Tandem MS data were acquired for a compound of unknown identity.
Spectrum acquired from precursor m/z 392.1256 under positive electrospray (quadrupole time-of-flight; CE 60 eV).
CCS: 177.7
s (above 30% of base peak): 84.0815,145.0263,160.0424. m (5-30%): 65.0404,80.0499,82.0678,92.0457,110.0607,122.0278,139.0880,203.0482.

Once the [M+H]+ adduct is accounted for, M = 392.1256 - 1.0073 = 391.1183 Da.
Taking C16H20F3N3O3S from the 140 candidates at 10 ppm (+1.5 ppm error, RDBE 7).
Can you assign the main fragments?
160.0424 C6H10NO2S+, loss of C10H11F3N2O
145.0263 C7H4F3+, loss of C9H17N3O3S
122.0278 C3H8NO2S+, loss of C13H13F3N2O
84.0815 C5H10N+, loss of C11H11F3N2O3S; tetrahydropyridinium (piperidine type)
80.0499 C5H6N+, loss of C11H15F3N2O3S
Assigned: 4-(1,1-dioxo-1lambda6,2-thiazolidin-2-yl)-N-[(2,4,6-trifluorophenyl)methyl]piperidine-1-carboxamide / C16H20F3N3O3S / O=C(NCc1c(F)cc(F)cc1F)N1CCC(N2CCCS2(=O)=O)CC1
